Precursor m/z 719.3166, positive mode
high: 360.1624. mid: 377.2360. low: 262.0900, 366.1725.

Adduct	[2M+H]+
Formula	C20H25NO3S
Fragments	360.1624 C20H26NO3S+
Groups	sulfone, alcohol, secondary amine, benzene ring
Smiles	Cc1ccc(S(=O)(=O)c2ccc(CNC3CC(O)C3(C)C)cc2)cc1
Instrument	Bruker timsTOF Pro 2
Collision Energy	20 eV
Ccs	266.6
